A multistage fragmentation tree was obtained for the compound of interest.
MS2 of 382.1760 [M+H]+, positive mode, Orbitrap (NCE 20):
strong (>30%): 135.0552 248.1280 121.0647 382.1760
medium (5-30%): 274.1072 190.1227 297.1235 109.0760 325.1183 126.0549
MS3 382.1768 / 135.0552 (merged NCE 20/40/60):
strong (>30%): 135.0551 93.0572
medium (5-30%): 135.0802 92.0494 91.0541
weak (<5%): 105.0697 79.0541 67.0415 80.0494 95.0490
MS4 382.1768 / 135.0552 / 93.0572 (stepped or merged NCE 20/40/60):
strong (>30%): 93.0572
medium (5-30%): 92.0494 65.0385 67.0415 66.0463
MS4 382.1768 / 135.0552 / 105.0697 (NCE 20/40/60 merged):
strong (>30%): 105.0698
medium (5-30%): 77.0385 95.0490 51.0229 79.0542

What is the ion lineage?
C21H24N3O4+, minus C14H17NO3 gives C7H7N2O+, minus CNO gives C6H7N+
FORMULA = C21H23N3O4
SMILES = COc1ccc(C2C(C(=O)NCc3ccncc3)OCC(=O)N2C2CC2)cc1
